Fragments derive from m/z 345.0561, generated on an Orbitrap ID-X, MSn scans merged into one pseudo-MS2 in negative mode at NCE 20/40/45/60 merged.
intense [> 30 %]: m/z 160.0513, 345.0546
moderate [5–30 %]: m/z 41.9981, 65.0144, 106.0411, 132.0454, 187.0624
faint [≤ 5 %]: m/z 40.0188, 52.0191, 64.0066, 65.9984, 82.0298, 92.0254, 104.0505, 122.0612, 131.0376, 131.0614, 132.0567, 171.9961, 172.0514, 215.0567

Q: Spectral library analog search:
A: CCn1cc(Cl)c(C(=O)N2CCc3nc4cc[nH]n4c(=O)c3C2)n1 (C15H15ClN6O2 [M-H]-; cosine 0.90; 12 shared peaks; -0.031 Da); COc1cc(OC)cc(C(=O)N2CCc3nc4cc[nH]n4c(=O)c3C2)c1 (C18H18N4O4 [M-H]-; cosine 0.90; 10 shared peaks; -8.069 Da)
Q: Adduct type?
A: [M-H]-
Q: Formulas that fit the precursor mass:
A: C16H12ClFN4O2 (+0.3 ppm), C13H21ClF2O2S2 (-1.7 ppm), C21H11FO4 (-2.2 ppm), C14H8F2N6O3 (+2.3 ppm), C16H14F4O2S (-4.9 ppm); 59 CHNOPSFCl formulas within 5 ppm
Q: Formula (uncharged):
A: C16H12ClFN4O2
Q: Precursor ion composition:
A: C16H11ClFN4O2-
Q: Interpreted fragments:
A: 215.0567 C10H7N4O2-; 187.0624 C9H7N4O-; 160.0513 C8H6N3O-; 132.0567 C7H6N3-; 132.0454 C8H6NO-; 106.0411 C5H4N3-; 41.9981 CNO-
Q: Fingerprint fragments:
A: 41.9981 = cyanate
Q: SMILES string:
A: O=C(c1cc(F)ccc1Cl)N1CCc2nc3cc[nH]n3c(=O)c2C1
Q: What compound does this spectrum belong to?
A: 7-(2-chloro-5-fluorobenzoyl)-5,6,7,8-tetrahydropyrazolo[1,5-a]pyrido[4,3-d]pyrimidin-9(1H)-one
